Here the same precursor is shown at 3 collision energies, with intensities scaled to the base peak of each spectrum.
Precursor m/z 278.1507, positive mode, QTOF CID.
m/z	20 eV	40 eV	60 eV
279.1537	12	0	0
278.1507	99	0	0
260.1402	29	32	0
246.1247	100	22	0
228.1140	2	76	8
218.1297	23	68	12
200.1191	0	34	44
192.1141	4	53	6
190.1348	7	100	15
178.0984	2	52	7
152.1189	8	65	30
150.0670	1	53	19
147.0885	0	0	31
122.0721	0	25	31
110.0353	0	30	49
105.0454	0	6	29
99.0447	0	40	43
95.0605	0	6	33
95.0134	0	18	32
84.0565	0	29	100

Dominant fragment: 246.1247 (C13H16N3O2+) at low energy, 84.0565 (C3H6N3+) at high energy.
1. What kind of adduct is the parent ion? [M+H]+
2. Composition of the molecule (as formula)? C14H19N3O3
3. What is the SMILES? COC(=O)C1CC1C(=O)Nc1cc(C2CCCC2)[nH]n1
